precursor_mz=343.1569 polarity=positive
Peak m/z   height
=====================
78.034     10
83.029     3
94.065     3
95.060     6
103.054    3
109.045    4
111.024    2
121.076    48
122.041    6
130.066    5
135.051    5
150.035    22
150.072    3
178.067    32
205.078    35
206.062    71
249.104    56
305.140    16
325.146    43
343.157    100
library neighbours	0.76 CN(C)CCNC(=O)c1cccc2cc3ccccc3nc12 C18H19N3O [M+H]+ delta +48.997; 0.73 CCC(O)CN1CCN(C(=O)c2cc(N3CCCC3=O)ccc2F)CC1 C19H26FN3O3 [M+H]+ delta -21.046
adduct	[M+H]+
candidate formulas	C18H19FN4O2 (+1.2 ppm), C12H25Cl2FN6 (-1.6 ppm), C16H24FN2O3P (-3.6 ppm), C21H18N4O (+4.6 ppm), C14H28Cl2N2O3 (+5.6 ppm); 53 CHNOPSFCl formulas within 10 ppm
formula	C18H19FN4O2
name	2-fluoro-5-(2-oxopyrrolidin-1-yl)-N-{2-[(pyridin-2-yl)amino]ethyl}benzamide
smiles	O=C(NCCNc1ccccn1)c1cc(N2CCCC2=O)ccc1F
instrument	Bruker timsTOF Pro 2
collision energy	20/40/60 eV combined
ccs	181.7
